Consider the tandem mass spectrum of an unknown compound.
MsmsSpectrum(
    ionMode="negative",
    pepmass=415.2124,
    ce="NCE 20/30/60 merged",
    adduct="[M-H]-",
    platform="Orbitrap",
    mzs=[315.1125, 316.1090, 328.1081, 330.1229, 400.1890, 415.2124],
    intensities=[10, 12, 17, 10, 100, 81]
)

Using [M-H]-, the arithmetic 415.2124 + 1.0073 gives 416.2197 Da for M.
We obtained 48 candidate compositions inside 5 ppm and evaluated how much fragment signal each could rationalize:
C17H38ClFN4S2 -3.3 ppm, 100%
C17H29F5N4O2 -3.3 ppm, 94%
C25H28N4O2 -3.7 ppm, 100%
Candidate C25H28N4O2 preferred (-3.7 ppm, RDBE 14); candidates such as C17H38ClFN4S2 achieve the same coverage only with more heteroatom kinds.
Major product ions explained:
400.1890 C24H24N4O2-, loss of a methyl radical (CH3)
330.1229 C20H16N3O2-, loss of C5H11N
328.1081 C20H14N3O2-, loss of C5H13N
316.1090 C19H14N3O2-, loss of C6H13N
315.1125 C20H15N2O2-, loss of C5H12N2
Confirmed: COc1ccc(NC(=O)c2ccc(-c3ccncc3)c(C)c2)cc1N1CCN(C)CC1 (C25H28N4O2).
